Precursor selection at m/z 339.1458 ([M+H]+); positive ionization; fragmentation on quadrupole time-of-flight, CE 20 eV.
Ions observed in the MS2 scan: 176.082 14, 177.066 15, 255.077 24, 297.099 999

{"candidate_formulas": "C18H18N4O3 (+1.9 ppm), C14H24ClFN2O4 (-6.9 ppm), C15H28ClO4P (-8.4 ppm); 54 CHNOPSFCl formulas within 10 ppm", "formula": "C18H18N4O3", "fragments": "297.099 C15H13N4O3+", "smiles": "Cc1cc(-c2nnco2)ccc1NC(=O)c1ccc(OC(C)C)nc1", "name": "N-[2-methyl-4-(1,3,4-oxadiazol-2-yl)phenyl]-6-(propan-2-yloxy)pyridine-3-carboxamide"}
